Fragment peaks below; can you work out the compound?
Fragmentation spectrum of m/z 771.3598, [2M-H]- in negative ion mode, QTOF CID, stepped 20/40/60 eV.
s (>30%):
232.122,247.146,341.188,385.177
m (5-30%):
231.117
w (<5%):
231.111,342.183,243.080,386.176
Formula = C21H26N2O5
Groups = carboxylic acid; amide; methoxy; benzene ring
Name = 1-[(3-cyclohexaneamido-4-methoxyphenyl)carbamoyl]cyclopent-3-ene-1-carboxylic acid
Smiles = c1cc(OC)c(NC(=O)C2CCCCC2)cc1NC(=O)C1(C(=O)O)CC=CC1
